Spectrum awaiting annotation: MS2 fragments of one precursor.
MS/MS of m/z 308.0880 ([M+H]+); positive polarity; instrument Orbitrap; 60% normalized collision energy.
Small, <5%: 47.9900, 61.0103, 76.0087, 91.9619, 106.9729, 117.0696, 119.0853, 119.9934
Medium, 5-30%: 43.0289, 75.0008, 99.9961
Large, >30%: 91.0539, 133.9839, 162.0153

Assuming [M+H]+, subtracting the adduct gives 308.0880 - 1.0073 = 307.0807 Da for the neutral.
Even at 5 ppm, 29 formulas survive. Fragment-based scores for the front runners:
C12H19FNO3PS 0.0 ppm, 89%
C13H19ClFNO2S -0.6 ppm, 89%
C13H13N3O6 +0.9 ppm, 86%
C11H15F2N3O3S +1.6 ppm, 98%
C14H17N3OS2 -1.9 ppm, 100%
Rather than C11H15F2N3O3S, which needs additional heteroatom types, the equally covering C14H17N3OS2 is selected (-1.9 ppm, RDBE 8).
Key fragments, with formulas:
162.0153 C4H8N3S2+, loss of C10H10O
133.9839 C2H4N3S2+, loss of C12H14O
119.0853 C9H11+, loss of C5H7N3OS2
99.9961 C2H2N3S+, loss of C12H16OS
91.0539 C7H7+, loss of C7H11N3OS2; benzyl/tropylium
Identified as n1nc(NC(=O)C(CC)c2ccccc2)sc1SCC (molecular formula C14H17N3OS2).
